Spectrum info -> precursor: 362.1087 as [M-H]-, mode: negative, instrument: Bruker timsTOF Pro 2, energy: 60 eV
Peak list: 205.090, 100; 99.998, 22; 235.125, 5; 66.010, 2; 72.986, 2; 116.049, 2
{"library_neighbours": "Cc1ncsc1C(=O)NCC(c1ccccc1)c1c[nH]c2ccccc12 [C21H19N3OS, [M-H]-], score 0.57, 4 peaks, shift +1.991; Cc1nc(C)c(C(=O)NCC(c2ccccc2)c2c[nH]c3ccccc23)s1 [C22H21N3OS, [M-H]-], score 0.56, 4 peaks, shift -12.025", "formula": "C19H17N5OS", "fragments": "235.125 C16H15N2-; 205.090 C15H11N-; 99.998 C2H2N3S-", "rdbe": "14", "name": "1-[2-(1H-indol-3-yl)-2-phenylethyl]-3-(1,3,4-thiadiazol-2-yl)urea", "smiles": "O=C(NCC(c1ccccc1)c1c[nH]c2ccccc12)Nc1nncs1"}
